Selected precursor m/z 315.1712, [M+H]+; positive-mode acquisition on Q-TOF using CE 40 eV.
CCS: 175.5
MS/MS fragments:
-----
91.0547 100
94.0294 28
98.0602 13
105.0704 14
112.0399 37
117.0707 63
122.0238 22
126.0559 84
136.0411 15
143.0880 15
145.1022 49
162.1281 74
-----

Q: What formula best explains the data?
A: C18H22N2O3
Q: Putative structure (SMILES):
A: COc1cc(CCC(=O)N2CCC(Cc3ccccc3)C2)on1
Q: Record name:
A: 1-(3-benzylpyrrolidin-1-yl)-3-(3-methoxy-1,2-oxazol-5-yl)propan-1-one
